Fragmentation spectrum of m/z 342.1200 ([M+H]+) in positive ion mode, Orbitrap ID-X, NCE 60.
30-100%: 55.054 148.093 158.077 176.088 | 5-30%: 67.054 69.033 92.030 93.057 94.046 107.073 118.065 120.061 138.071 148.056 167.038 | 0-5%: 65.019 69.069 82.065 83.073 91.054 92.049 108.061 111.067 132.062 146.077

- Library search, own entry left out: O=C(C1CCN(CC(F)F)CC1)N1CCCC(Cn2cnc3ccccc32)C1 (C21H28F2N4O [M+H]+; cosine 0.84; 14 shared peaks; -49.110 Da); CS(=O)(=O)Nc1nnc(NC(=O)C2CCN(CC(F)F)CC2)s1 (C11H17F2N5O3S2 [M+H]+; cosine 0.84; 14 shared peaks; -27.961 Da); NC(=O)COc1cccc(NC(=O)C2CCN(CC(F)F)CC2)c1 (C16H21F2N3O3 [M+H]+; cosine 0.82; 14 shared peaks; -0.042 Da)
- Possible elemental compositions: C9H20F4N3O4P (-0.1 ppm), C13H24FNO4S2 (-1.0 ppm), C14H17F2N5OS (+1.6 ppm), C17H16FN5S (+4.9 ppm); 32 CHNOPSFCl formulas within 5 ppm
- Molecular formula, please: C14H17F2N5OS
- Identify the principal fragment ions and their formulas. 176.088 C8H12F2NO+; 158.077 C8H10F2N+; 148.093 C7H12F2N+; 138.071 C8H9FN+; 120.061 C5H8F2N+; 94.046 C3H6F2N+; 92.030 C3H4F2N+; 55.054 C4H7+
- Structure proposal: O=C(Nc1cn[nH]c1-c1nccs1)C1CCN(CC(F)F)CC1
